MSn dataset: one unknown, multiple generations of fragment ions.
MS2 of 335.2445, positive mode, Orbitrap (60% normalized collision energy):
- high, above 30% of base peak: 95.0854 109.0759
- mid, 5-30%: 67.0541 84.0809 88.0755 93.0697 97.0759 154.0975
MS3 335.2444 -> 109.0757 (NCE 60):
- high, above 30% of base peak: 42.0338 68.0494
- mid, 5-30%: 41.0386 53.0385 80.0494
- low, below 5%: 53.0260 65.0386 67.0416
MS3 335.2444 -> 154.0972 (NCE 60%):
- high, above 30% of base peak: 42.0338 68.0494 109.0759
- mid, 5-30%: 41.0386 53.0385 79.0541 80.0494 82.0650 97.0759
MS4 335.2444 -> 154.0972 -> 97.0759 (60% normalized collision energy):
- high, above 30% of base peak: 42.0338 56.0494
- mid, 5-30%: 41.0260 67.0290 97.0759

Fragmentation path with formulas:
C18H31N4O2+ -(C12H22N2O2)-> C6H9N2+
C18H31N4O2+ -(C11H19NO)-> C7H12N3O+ -(C2H3NO)-> C5H9N2+
- What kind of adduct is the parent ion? [M+H]+
- What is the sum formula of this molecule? C18H30N4O2
- Inferred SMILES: Cc1cc(C)n(CC(=O)NCC2(N3CCOCC3)CCCCC2)n1
